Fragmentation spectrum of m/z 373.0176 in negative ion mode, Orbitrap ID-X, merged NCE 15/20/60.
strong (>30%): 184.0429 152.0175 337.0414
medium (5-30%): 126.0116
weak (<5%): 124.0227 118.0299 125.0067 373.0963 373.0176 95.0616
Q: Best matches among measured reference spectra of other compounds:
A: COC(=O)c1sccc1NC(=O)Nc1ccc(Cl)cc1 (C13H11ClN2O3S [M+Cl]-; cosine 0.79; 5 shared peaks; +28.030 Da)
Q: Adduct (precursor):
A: [M+Cl]-
Q: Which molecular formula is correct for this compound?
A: C15H15ClN2O3S
Q: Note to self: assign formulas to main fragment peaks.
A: 337.0414 C15H14ClN2O3S-, 184.0429 C8H10NO2S-, 152.0175 C7H6NOS-, 126.0116 C6H5ClN-, 124.0227 C6H6NS-
Q: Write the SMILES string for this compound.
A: COC(=O)c1c(NC(=O)Nc2cccc(Cl)c2)sc(C)c1C
Q: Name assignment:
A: methyl 2-{[(3-chloroanilino)carbonyl]amino}-4,5-dimethyl-3-thiophenecarboxylate
